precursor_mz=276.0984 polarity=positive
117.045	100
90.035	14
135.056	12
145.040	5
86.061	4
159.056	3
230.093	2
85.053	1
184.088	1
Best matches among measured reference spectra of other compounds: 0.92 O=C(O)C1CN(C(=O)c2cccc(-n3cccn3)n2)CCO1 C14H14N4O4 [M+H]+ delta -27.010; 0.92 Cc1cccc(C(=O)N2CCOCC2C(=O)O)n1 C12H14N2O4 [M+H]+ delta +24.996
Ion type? [M+H]+
Which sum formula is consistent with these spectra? C13H13N3O4
Please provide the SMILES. Cc1nc(C(=O)N2CCOCC2C(=O)O)ccc1C#N
What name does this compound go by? 4-(5-cyano-6-methylpyridine-2-carbonyl)morpholine-3-carboxylic acid
Instrument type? Bruker timsTOF Pro 2
Energy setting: 40 eV
CCS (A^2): 161.8
